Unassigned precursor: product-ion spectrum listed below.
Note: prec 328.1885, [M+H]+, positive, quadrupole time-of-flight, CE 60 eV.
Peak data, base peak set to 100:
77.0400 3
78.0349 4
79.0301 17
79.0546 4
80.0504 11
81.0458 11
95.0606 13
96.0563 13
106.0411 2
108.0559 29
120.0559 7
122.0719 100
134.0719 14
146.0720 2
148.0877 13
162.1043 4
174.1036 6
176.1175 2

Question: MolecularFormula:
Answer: C16H21N7O
Question: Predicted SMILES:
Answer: CNC(=O)c1ccc(NCC2CCCN(c3ncccn3)C2)nn1
Question: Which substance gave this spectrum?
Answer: N-methyl-6-({[1-(pyrimidin-2-yl)piperidin-3-yl]methyl}amino)pyridazine-3-carboxamide
